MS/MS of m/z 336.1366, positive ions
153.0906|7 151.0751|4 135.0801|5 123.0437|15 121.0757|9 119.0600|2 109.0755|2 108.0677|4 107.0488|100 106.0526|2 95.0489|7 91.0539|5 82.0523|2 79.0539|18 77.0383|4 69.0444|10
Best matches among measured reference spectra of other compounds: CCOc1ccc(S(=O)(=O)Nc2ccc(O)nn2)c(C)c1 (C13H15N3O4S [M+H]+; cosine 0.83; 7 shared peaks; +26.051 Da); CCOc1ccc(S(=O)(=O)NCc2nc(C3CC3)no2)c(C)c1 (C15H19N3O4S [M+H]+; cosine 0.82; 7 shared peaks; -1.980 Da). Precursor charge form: [M+H]+. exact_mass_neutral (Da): 335.1304. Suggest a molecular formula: C16H21N3O3S. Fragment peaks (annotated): 107.0488 C7H7O+; 79.0539 C6H7+; 69.0444 C3H5N2+. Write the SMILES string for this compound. CCOc1ccc(S(=O)(=O)N2CCCC2c2ncc[nH]2)c(C)c1. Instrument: Orbitrap ID-X. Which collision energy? NCE 60.
